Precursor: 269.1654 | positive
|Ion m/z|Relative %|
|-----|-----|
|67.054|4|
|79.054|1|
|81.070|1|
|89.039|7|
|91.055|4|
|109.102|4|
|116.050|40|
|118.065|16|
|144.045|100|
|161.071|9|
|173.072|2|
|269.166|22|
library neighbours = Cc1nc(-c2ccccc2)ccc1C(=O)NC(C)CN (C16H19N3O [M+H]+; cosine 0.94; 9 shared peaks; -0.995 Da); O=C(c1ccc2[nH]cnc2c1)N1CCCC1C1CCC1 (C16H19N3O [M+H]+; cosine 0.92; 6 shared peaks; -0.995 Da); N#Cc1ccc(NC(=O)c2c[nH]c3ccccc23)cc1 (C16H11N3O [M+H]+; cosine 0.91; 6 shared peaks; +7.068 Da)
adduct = [M+H]+
formula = C17H20N2O
precursor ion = C17H21N2O+
fragments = 161.071 C9H9N2O+, 144.045 C9H6NO+, 118.065 C8H8N+, 116.050 C8H6N+, 109.102 C8H13+
smiles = O=C(NC1CC12CCCCC2)c1ccc2cc[nH]c2c1
instrument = Bruker timsTOF Pro 2
collision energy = stepped 20/40/60 eV
ccs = 165.4
